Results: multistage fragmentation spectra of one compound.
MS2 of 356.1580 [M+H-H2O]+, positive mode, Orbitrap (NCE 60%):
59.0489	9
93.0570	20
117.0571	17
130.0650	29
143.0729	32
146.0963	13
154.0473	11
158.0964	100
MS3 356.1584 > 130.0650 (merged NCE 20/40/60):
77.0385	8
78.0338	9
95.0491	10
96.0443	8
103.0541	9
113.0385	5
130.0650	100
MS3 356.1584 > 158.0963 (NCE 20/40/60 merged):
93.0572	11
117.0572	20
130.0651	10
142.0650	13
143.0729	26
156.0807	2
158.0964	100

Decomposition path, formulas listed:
C17H21F3N3O2+ -(C8H13F3N2O2)-> C9H8N+
C17H21F3N3O2+ -(C6H9F3N2O2)-> C11H12N+
Formula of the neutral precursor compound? C17H22F3N3O3
Structure, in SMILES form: CC(C)(NC(=O)C(F)(F)F)C(=O)N1CCC(O)(Cc2ccccn2)CC1
